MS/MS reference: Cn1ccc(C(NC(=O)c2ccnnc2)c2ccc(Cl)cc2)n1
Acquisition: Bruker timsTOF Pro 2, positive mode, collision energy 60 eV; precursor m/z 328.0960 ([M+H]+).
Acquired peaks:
<mz_array>101.0393 102.0465 115.0544 117.0570 128.0506 129.0577 137.0159 138.0110 143.0735 155.0612 163.0184 164.0269 169.0763 170.0841 177.0334 178.0414 189.0224 190.0283 205.0535</mz_array>
<intensity_array>0.13 0.08 0.06 0.05 0.34 0.21 0.09 0.06 0.37 1.00 0.08 0.47 0.52 0.39 0.05 0.07 0.08 0.13 0.07</intensity_array>
<annotation>"" "" "" "" "" "" "" "C7H5ClN+" "" "C10H7N2+" "" "" "C11H9N2+" "C11H10N2+" "" "" "C10H6ClN2+" "" "C11H10ClN2+"</annotation>
